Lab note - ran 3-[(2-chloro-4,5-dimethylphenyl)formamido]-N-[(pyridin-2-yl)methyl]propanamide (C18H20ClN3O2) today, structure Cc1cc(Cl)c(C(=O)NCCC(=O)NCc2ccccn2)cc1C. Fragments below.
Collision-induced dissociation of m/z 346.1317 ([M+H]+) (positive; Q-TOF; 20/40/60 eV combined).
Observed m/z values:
S (over 30%): 109.0768 [C6H9N2+], 167.0267 [C9H8ClO+]. M (5 to 30%): 77.0391 [C6H5+], 92.0502 [C6H6N+], 103.0549 [C8H7+], 104.0624 [C8H8+], 139.0318 [C8H8Cl+], 163.0872 [C9H11N2O+], 238.0634 [C12H13ClNO2+], 346.1319 [C18H21ClN3O2+].
Ion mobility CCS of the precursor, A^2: 179.9
